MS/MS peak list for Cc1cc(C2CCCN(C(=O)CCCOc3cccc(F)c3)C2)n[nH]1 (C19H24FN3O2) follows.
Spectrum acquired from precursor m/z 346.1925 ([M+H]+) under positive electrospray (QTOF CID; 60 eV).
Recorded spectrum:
- 69.034 <0.07> <C4H5O+>
- 70.065 <0.25> <C4H8N+>
- 83.061 <0.08> <C4H7N2+>
- 93.057 <0.07> <C6H7N+>
- 94.065 <0.07> <C6H8N+>
- 95.030 <0.06> <C6H4F+>
- 95.061 <1.00> <C5H7N2+>
- 97.076 <0.60> <C5H9N2+>
- 108.081 <0.06>
- 109.078 <0.07>
- 121.076 <0.18> <C7H9N2+>
- 125.040 <0.07> <C7H6FO+>
- 133.077 <0.07>
- 134.084 <0.06> <C8H10N2+>
- 135.092 <0.10> <C8H11N2+>
- 137.108 <0.38>
- 149.108 <0.41> <C9H13N2+>
- 164.118 <0.10> <C9H14N3+>
- 166.134 <0.16> <C9H16N3+>
- 234.161 <0.06> <C13H20N3O+>
